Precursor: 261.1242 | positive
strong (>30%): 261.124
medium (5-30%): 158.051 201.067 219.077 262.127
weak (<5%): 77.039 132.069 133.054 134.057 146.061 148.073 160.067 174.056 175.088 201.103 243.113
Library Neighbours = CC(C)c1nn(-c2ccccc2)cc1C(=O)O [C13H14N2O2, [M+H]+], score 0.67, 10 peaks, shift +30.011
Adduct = [M+H]+
Neutral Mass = 260.1161
Formula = C14H16N2O3
Precursor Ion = C14H17N2O3+
Fragments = 243.113 C14H15N2O2+, 219.077 C11H11N2O3+, 201.103 C12H13N2O+, 201.067 C11H9N2O2+, 175.088 C10H11N2O+
Smiles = C(=O)(O)c1cnn(-c2ccc(OC)cc2)c1C(C)C
Name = 1-(4-methoxyphenyl)-5-(propan-2-yl)-1H-pyrazole-4-carboxylic acid
Instrument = Bruker timsTOF Pro 2
Collision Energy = 20/40/60 eV combined
Ccs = 159.7
